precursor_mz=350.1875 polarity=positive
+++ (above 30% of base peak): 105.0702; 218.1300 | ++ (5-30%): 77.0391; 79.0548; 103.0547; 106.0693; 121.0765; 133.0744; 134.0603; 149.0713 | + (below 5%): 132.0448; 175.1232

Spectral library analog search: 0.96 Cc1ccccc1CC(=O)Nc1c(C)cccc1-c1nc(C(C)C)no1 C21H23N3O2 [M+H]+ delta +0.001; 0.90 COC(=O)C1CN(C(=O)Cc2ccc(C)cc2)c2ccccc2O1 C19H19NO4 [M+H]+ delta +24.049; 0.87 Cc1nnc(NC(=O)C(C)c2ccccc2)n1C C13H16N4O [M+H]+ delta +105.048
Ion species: [M+H]+
Exact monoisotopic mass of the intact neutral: 349.1790
Anyone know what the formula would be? C21H23N3O2
Which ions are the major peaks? 218.1300 C12H16N3O+, 134.0603 C8H8NO+, 105.0702 C8H9+, 79.0548 C6H7+, 77.0391 C6H5+
Proposed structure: Cc1ccc(CC(=O)Nc2c(C)cccc2-c2nc(C(C)C)no2)cc1
Compound: N-{2-methyl-6-[3-(propan-2-yl)-1,2,4-oxadiazol-5-yl]phenyl}-2-(4-methylphenyl)acetamide
Instrument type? Bruker timsTOF Pro 2
Collision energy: stepped 20/40/60 eV
CCS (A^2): 183.5
